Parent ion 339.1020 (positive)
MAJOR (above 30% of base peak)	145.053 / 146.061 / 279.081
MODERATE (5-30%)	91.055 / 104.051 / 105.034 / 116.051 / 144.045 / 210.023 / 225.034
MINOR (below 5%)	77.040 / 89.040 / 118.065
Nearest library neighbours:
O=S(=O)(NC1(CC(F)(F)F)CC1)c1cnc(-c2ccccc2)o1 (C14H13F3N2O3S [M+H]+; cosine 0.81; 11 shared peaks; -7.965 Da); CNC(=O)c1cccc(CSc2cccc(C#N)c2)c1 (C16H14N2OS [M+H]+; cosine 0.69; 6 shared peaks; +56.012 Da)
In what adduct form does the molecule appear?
[M+H]+
What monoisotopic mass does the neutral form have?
338.0936
Candidate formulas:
C15H24ClFOS2 (+1.8 ppm), C15H18N2O5S (+3.2 ppm), C11H22F3O4PS (+5.5 ppm), C15H19ClN4OS (-6.2 ppm); 93 CHNOPSFCl formulas within 10 ppm
Chemical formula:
C15H18N2O5S
Looking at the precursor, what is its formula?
C15H19N2O5S+
Formula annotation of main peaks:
279.081 C13H15N2O3S+; 146.061 C9H8NO+; 145.053 C9H7NO+
Functional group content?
ester, methoxy, sulfonamide, benzene ring
Predicted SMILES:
COC(=O)C(NS(=O)(=O)c1cnc(-c2ccccc2)o1)C(C)C
MS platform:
Bruker timsTOF Pro 2
Energy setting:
40 eV
Collision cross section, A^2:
178.4
